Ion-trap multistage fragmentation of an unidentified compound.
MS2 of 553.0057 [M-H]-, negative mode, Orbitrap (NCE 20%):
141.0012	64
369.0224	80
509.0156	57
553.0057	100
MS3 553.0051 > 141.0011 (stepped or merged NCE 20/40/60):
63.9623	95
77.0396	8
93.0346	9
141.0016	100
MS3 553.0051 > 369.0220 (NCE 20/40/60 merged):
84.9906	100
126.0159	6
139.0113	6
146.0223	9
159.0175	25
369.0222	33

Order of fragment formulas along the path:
C21H12ClF6N2O5S- -(C15H7ClF6N2O3)-> C6H5O2S-
Chemical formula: C21H13ClF6N2O5S
Resolved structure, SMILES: O=C(O)c1ccc(S(=O)(=O)N(Cc2ccc(OC(F)(F)F)cc2)c2ncc(C(F)(F)F)cc2Cl)cc1
